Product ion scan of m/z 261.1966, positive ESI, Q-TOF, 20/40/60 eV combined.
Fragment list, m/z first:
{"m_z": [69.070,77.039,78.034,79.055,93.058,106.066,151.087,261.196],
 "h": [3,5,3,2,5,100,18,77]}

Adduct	[M+H]+
Formula	C16H24N2O
Name	N-(1-methylcycloheptyl)-3-(pyridin-4-yl)propanamide
Smiles	CC1(NC(=O)CCc2ccncc2)CCCCCC1
